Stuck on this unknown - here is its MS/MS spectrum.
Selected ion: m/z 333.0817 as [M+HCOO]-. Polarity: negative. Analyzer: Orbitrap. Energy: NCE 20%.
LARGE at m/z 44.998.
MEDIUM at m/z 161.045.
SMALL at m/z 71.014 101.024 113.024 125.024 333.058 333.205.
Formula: C12H16O8
Smiles: Cc1occc(=O)c1OC1OC(CO)C(O)C(O)C1O
Name: Dianthoside
